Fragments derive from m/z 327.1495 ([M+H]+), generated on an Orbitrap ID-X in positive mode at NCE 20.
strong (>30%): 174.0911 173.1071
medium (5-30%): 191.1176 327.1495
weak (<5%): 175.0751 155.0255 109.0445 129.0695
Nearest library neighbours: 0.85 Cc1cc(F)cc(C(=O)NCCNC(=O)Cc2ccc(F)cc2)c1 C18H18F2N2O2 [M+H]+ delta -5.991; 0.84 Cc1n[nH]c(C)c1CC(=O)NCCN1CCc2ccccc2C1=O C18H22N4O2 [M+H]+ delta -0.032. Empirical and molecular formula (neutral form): C19H19FN2O2. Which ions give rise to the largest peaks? 191.1176 C11H15N2O+; 174.0911 C11H12NO+; 173.1071 C11H13N2+. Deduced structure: O=C(Cc1cccc(F)c1)NC1CCC(=O)NC1c1ccccc1.
